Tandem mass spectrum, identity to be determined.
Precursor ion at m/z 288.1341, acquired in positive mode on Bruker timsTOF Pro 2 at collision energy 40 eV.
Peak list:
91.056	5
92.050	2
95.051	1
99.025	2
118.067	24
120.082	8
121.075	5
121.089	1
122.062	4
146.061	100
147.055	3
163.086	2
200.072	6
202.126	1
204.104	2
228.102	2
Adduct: [M+H]+
So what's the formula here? C15H17N3O3
Can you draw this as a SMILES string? O=C1CC(c2ccc(NC(=O)C3CCC3)cc2)NC(=O)N1
